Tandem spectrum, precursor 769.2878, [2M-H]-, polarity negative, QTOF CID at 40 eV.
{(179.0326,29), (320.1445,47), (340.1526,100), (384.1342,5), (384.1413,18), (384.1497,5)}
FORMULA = C22H21F2NO3
